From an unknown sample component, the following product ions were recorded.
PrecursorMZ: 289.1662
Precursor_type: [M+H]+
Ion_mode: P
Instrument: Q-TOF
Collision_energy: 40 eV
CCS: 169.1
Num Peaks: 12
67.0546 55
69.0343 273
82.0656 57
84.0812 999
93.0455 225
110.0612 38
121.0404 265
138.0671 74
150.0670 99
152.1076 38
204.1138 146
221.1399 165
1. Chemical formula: C15H20N4O2
2. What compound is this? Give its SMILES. Cc1cnc(C(=O)NC2CCN(C(=O)C3CC3)CC2)cn1
3. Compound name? N-(1-cyclopropanecarbonylpiperidin-4-yl)-5-methylpyrazine-2-carboxamide
